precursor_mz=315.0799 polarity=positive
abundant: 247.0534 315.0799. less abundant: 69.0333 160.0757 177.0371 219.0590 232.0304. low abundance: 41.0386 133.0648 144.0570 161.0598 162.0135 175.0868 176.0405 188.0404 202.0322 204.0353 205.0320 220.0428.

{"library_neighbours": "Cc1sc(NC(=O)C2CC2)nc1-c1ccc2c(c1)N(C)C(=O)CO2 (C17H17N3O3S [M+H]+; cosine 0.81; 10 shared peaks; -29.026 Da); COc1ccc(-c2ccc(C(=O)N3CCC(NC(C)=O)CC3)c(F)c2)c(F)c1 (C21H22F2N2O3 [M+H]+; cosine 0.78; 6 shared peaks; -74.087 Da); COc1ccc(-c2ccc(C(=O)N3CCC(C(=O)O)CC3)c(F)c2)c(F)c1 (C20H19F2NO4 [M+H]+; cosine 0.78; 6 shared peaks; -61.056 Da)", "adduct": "[M+H]+", "formula": "C16H14N2O3S", "smiles": "COc1ccc2oc(-c3csc(NC(=O)C4CC4)n3)cc2c1", "instrument": "Orbitrap ID-X", "collision_energy": "merged NCE 20/30/60"}
